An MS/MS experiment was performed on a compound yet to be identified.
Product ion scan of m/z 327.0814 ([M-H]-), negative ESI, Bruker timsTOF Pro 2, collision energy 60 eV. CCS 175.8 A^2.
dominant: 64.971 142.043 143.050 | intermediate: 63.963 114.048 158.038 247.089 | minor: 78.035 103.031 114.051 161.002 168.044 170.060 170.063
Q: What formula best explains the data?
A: C17H16N2O3S
Q: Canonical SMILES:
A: COc1ccc(S(=O)(=O)NCc2cccnc2)c2ccccc12
